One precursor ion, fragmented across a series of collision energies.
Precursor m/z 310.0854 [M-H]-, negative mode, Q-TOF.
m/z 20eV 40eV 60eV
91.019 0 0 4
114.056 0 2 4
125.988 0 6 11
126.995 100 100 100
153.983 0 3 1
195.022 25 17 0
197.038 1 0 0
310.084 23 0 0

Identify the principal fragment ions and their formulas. 195.022 C10H8ClO2-; 126.995 C6H4ClO-; 125.988 C6H3ClO-
Candidate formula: C15H18ClNO4
Any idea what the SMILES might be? CCC(Oc1ccccc1Cl)C(=O)N1CCCC1C(=O)O
Annotated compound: 1-[2-(2-chlorophenoxy)butanoyl]pyrrolidine-2-carboxylic acid
